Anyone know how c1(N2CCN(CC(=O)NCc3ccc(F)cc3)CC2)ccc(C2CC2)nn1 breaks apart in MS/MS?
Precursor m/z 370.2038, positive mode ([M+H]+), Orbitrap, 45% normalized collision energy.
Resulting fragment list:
<peaks>
162.103	100 C9H12N3+,
188.119	24 C11H14N3+,
109.045	10 C7H6F+,
136.087	7 C7H10N3+,
160.087	7 C9H10N3+,
82.065	7 C5H8N+,
217.145	6 C12H17N4+,
44.050	3 C2H6N+
</peaks>
